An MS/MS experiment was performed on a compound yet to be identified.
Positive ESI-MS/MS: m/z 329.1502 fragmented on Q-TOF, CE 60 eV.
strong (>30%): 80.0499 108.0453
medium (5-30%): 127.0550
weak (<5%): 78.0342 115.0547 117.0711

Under [M+H]+, neutral M equals 329.1502 - 1.0073 = 328.1429 Da.
Against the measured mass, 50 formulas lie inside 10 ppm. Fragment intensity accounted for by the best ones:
C11H20N8O2S -0.2 ppm, 100%
C18H20N2O4 +1.9 ppm, 100%
C12H21N6O3P +5.0 ppm, 100%
Coverage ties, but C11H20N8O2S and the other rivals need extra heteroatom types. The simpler C18H20N2O4 is right (+1.9 ppm; RDBE 10).
Given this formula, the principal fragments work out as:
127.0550 C10H7+, loss of C8H14N2O4
115.0547 C9H7+, loss of C9H14N2O4
108.0453 C6H6NO+, loss of C12H15NO3
80.0499 C5H6N+, loss of C13H15NO4
78.0342 C5H4N+, loss of C13H17NO4
Fragmentation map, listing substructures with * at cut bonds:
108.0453 *C(=O)c1cccn1C
80.0499 *c1cccn1C
78.0342 *c1cccn1C
Note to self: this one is COC(=O)C1CN(C(=O)c2cccn2C)CC1c1ccc(O)cc1, C18H20N2O4.
